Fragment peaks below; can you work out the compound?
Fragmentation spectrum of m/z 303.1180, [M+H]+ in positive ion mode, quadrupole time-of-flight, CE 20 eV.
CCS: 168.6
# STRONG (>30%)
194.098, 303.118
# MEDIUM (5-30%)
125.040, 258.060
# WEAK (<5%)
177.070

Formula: C13H19FN2O3S
Groups: phenol, tertiary amine, sulfonamide, benzene ring, pyrrolidine, aryl fluoride
Smiles: CCNS(=O)(=O)C1CCN(Cc2cc(O)cc(F)c2)C1
